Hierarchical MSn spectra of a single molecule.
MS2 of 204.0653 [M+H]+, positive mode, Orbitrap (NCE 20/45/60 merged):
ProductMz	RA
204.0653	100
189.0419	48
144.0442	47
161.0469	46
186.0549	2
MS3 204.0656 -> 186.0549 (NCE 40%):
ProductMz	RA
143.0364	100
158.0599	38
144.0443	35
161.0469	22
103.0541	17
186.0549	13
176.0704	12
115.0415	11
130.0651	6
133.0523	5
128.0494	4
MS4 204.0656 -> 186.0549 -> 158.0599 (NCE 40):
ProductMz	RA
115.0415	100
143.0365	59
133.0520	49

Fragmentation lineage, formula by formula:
C11H10NO3+ -(H2O)-> C11H8NO2+ -(CO)-> C10H8NO+
- Molecular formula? C11H9NO3
- Structure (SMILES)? COc1ccc(C(=O)O)c2cnccc12
